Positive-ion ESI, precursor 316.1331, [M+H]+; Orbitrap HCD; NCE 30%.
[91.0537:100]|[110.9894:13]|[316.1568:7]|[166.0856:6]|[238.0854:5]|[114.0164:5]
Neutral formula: C21H17NO2. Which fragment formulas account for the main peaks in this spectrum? 238.0854 C15H12NO2+; 91.0537 C7H7+. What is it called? 2,6-DIBENZYLOXYBENZONITRILE. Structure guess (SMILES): c1cccc(COc2cccc(OCc3ccccc3)c2C#N)c1.
